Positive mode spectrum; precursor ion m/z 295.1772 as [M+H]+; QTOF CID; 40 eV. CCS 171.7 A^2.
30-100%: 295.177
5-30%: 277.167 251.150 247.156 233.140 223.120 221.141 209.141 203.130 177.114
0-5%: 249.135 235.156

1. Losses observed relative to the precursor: H2O (water) to 277.167; C3H6O2 (C3H6O2 (methyl acetate or propionic acid)) to 221.141
2. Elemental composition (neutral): C14H22N4O3
3. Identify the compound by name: rac-(3R,4R)-4-({6-[3-(hydroxymethyl)piperidin-1-yl]pyrimidin-4-yl}amino)oxolan-3-ol
4. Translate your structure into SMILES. OCC1CCCN(c2cc(NC3COCC3O)ncn2)C1
